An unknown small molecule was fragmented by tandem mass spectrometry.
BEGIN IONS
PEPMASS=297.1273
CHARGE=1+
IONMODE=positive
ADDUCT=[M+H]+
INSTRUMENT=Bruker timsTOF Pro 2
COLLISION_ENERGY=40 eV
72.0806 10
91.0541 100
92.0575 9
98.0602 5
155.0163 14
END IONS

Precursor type [M+H]+; M(neutral) = 297.1273 - 1.0073 = 296.1200 Da.
Formula: C14H20N2O3S, +1.9 ppm, RDBE 6 (one of 33 candidates at 10 ppm).
What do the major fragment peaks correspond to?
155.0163 C7H7O2S+, loss of C7H14N2O
98.0602 C5H8NO+, loss of C9H13NO2S
91.0541 C7H7+, loss of C7H14N2O3S
72.0806 C4H10N+, loss of C10H11NO3S
Formula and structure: C14H20N2O3S; C1CCCN1C(=O)C(C)NS(=O)(=O)c1cccc(C)c1
